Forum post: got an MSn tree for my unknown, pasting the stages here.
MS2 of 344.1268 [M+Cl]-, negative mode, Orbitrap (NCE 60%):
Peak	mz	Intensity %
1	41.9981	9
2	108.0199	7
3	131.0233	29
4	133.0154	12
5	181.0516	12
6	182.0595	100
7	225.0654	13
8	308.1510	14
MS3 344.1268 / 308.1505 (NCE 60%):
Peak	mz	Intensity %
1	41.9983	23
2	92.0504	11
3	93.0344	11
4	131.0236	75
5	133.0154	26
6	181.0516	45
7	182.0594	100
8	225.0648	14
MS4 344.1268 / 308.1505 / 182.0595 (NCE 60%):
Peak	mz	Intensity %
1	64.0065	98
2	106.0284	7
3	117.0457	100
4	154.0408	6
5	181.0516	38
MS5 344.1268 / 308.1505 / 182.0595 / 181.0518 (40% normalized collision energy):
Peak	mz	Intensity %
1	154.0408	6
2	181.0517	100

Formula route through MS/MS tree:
C17H19ClN5O-, minus ClH gives C17H18N5O-, minus C7H12NO gives C10H6N4-, minus H gives C10H5N4-
- Proposed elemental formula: C17H19N5O
- Structure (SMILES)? c1ccc(Oc2nc(NC3CCCCC3)c3[nH]cnc3n2)cc1
